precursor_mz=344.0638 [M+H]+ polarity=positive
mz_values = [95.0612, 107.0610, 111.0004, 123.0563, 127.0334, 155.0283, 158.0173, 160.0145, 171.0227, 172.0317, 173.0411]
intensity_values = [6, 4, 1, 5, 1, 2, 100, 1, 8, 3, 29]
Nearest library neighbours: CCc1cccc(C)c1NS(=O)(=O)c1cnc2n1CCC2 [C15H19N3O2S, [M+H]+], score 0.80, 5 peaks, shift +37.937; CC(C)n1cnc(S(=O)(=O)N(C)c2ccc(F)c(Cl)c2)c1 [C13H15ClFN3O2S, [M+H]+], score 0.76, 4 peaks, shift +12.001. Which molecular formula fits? C14H15ClFN3O2S. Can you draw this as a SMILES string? CCN(c1ccc(Cl)cc1F)S(=O)(=O)c1cnc2n1CCC2. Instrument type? Bruker timsTOF Pro 2. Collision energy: 40 eV. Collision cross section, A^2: 175.4.
